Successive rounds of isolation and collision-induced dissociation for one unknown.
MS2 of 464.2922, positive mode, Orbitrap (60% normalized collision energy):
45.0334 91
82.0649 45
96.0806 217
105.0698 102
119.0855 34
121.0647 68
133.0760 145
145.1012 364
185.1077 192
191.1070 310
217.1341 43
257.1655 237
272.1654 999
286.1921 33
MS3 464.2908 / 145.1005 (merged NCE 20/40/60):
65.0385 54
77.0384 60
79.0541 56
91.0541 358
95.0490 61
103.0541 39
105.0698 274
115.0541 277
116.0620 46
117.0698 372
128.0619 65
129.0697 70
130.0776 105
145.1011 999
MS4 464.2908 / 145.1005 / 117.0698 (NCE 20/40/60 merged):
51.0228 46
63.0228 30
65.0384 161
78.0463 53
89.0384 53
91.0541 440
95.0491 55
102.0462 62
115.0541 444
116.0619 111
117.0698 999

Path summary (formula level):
C28H38N3O3+, minus C17H25N3O3 gives C11H13+, minus C2H4 gives C9H9+
1. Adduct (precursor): [M+H]+
2. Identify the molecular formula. C28H37N3O3
3. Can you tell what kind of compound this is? Organoheterocyclic compounds / Benzimidazoles
4. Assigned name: Bilastine
5. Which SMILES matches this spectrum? CCOCCn1c(C2CCN(CCc3ccc(C(C)(C)C(=O)O)cc3)CC2)nc2ccccc21
